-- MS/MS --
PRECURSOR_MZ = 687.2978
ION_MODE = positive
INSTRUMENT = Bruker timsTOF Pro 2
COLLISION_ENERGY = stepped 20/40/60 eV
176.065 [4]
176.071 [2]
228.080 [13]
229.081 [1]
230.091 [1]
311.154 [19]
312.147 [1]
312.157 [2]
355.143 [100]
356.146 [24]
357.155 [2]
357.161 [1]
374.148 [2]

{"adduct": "[2M+Na]+", "formula": "C18H21FN2O3", "name": "1-cyclopropyl-5-(7-fluoro-1,2,3,4-tetrahydroisoquinoline-2-carbonyl)pyrrolidine-2-carboxylic acid", "smiles": "C1c2cc(F)ccc2CCN1C(=O)C1CCC(C(=O)O)N1C1CC1"}
